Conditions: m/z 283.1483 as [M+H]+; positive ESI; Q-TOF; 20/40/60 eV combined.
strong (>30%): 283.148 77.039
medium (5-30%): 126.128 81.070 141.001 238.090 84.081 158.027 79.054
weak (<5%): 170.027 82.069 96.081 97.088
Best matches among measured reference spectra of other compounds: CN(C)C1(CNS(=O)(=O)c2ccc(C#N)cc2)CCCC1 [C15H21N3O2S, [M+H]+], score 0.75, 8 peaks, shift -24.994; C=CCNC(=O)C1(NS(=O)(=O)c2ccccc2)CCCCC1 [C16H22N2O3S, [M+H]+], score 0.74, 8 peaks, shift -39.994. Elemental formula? C14H22N2O2S. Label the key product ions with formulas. 126.128 C8H16N+, 81.070 C6H9+, 77.039 C6H5+. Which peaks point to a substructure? 77.039 = phenyl. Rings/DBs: 5. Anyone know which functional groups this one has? tertiary amine, sulfonamide, benzene ring. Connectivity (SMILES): CN(C)C1CCCCC1NS(=O)(=O)c1ccccc1.
